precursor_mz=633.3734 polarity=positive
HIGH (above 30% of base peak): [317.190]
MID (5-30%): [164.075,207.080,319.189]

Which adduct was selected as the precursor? [2M+H]+. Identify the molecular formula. C15H28N2O3S. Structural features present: sulfone, urea. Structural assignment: O=C(NCC1CCS(=O)(=O)CC1)NC(C)(C)C1CCCC1. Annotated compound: 3-(2-cyclopentylpropan-2-yl)-1-[(1,1-dioxo-1lambda6-thian-4-yl)methyl]urea. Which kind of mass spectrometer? Bruker timsTOF Pro 2. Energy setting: 20 eV. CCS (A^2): 254.9.
